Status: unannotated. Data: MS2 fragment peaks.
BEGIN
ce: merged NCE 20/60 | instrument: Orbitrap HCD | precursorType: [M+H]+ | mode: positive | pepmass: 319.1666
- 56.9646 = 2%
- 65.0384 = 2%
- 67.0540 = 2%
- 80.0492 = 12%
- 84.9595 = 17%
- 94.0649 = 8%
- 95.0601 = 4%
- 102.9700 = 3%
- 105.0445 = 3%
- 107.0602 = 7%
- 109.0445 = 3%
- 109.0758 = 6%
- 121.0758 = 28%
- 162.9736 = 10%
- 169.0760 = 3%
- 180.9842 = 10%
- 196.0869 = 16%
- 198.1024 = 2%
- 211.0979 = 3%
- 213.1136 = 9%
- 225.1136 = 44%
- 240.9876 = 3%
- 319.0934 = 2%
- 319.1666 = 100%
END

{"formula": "C18H18N6", "smiles": "c1cncc(-c2nc3c(c(N4CCc5cn[nH]c5C4)n2)CCC3)c1"}
